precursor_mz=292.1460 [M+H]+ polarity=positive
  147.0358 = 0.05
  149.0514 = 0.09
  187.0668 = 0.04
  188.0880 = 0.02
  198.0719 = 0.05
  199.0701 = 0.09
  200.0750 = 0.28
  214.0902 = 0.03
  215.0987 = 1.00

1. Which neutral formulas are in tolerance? C8H18FN9S (-0.9 ppm), C15H18FN3O2 (+1.4 ppm), C10H21F4N3S (-1.7 ppm); 18 CHNOPSFCl formulas within 10 ppm
2. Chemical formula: C15H18FN3O2
3. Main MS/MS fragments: 215.0987 C13H12FN2+; 200.0750 C12H9FN2+; 198.0719 C13H9FN+; 149.0514 C8H6FN2+; 147.0358 C8H4FN2+
4. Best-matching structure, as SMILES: CNC(=O)CC1(O)CCCN(c2ccc(F)cc2C#N)C1
5. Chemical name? 2-[1-(2-cyano-4-fluorophenyl)-3-hydroxypiperidin-3-yl]-N-methylacetamide
6. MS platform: Bruker timsTOF Pro 2
7. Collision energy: 40 eV
8. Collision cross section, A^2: 161.9
